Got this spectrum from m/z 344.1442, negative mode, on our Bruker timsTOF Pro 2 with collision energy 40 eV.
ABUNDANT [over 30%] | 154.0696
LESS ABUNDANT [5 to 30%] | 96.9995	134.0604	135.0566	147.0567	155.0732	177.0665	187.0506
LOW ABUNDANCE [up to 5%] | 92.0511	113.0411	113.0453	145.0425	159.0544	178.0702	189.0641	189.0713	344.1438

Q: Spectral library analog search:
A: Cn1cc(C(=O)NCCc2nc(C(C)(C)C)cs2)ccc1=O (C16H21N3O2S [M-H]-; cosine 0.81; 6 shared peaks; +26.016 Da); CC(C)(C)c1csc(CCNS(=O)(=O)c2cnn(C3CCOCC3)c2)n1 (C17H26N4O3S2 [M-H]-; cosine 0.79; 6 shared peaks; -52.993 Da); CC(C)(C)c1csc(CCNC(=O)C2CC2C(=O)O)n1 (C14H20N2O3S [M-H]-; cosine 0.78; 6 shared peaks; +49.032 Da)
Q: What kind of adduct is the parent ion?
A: [M-H]-
Q: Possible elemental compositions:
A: C11H23N9S2 (-0.9 ppm), C18H23N3O2S (+1.1 ppm), C17H28ClNO2S (-4.2 ppm), C10H22ClF2N7O2 (+6.7 ppm), C11H28N3O5PS (+8.0 ppm); 56 CHNOPSFCl formulas within 10 ppm
Q: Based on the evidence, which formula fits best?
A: C18H23N3O2S
Q: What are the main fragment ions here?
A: 187.0506 C10H7N2O2-, 177.0665 C9H9N2O2-, 154.0696 C8H12NS-, 147.0567 C8H7N2O-, 135.0566 C7H7N2O-, 134.0604 C8H8NO-, 96.9995 C4H3NS-
Q: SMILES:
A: CC(=O)Nc1cccc(C(=O)NCCc2nc(C(C)(C)C)cs2)c1
